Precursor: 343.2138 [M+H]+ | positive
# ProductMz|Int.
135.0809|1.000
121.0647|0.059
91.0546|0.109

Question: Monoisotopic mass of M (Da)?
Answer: 342.2056
Question: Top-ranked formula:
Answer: C19H26N4O2
Question: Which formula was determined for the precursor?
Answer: C19H27N4O2+
Question: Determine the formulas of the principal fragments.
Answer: 135.0809 C9H11O+; 121.0647 C8H9O+; 91.0546 C7H7+
Question: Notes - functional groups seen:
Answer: methoxy, urea, benzene ring, pyrrolidine, pyrazole
Question: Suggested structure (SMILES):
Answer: c1cc(OC)c(C)cc1CNC(=O)N1CCC(Cc2cnn(C)c2)C1
Question: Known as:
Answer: N-[(4-methoxy-3-methylphenyl)methyl]-3-[(1-methyl-1H-pyrazol-4-yl)methyl]pyrrolidine-1-carboxamide
Question: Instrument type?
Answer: Bruker timsTOF Pro 2
Question: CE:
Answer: 40 eV
Question: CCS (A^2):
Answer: 267.6
